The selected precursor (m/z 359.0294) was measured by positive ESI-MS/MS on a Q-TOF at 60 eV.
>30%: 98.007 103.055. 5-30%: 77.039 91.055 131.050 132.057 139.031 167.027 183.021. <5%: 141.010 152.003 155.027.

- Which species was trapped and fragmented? [M+H]+
- Formula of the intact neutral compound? C14H15ClN2O3S2
- For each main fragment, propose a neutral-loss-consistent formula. 103.055 C8H7+, 98.007 C4H4NS+, 77.039 C6H5+
- RDBE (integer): 8
- Canonical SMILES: CC1Cc2cc(S(=O)(=O)N(C)Cc3nccs3)cc(Cl)c2O1
